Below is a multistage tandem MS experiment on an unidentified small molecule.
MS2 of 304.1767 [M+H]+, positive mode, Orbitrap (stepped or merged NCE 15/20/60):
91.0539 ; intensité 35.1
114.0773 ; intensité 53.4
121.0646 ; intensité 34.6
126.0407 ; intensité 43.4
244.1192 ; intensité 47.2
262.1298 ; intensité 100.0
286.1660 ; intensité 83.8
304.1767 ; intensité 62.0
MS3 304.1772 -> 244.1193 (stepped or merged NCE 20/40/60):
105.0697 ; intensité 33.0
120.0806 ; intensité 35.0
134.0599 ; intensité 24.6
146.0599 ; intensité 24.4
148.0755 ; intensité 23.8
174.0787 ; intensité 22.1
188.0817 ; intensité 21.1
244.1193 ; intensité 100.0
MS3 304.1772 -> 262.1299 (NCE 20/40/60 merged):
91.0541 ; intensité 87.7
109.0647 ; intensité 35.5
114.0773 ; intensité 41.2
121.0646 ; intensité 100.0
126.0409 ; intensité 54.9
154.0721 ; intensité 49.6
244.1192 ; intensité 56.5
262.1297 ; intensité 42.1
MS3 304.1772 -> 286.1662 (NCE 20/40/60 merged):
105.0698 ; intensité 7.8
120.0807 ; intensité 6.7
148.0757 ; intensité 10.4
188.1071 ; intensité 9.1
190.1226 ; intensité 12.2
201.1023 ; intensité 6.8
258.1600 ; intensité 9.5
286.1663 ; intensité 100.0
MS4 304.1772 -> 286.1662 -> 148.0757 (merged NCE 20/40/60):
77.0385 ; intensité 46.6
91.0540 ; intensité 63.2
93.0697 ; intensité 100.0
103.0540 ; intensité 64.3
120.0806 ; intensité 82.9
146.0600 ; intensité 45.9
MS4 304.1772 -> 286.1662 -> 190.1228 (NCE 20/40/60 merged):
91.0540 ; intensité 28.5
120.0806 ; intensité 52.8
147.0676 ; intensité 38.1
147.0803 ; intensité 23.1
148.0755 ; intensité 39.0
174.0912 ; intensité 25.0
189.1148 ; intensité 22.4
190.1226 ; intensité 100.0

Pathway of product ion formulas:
C15H22N5O2+ -(C3H8O)-> C12H14N5O+
C15H22N5O2+ -(C3H6)-> C12H16N5O2+
C15H22N5O2+ -(H2O)-> C15H20N5O+ -(C6H10N4)-> C9H10NO+
C15H22N5O2+ -(H2O)-> C15H20N5O+ -(C3H4N4)-> C12H16NO+
Neutral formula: C15H21N5O2. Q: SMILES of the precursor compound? CCn1nnc(NC(=O)COc2cc(C)ccc2C(C)C)n1.
